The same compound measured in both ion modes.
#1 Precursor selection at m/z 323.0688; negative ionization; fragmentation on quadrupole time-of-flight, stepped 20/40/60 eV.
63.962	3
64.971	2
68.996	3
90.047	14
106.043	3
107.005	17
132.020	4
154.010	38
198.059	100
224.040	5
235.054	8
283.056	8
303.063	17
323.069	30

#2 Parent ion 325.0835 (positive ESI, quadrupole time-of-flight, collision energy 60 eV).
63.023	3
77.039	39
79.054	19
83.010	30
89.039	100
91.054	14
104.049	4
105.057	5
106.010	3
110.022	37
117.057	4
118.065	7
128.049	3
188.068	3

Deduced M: 324.0761 from 323.0688 as [M-H]-, 324.0762 from 325.0835 as [M+H]+.
FORMULA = C12H15F3N2O3S
FRAGMENTS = from the [M-H]- precursor, 303.063 C12H13F2N2O3S-; 283.056 C12H12FN2O3S-; 235.054 C11H11N2O2S-; 198.059 C9H12NO2S-; 90.047 C7H6-
SMILES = CCNS(=O)(=O)c1ccc(CC(=O)NCC(F)(F)F)cc1
